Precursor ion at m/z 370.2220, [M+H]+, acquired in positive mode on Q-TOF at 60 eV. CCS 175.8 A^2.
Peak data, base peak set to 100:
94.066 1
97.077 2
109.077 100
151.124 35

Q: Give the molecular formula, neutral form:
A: C18H26F3N5
Q: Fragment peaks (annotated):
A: 151.124 C9H15N2+; 109.077 C6H9N2+
Q: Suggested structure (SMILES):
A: C1(CNCc2c(C)nn(CCC)c2C)CCc2nc(C(F)(F)F)cn2C1
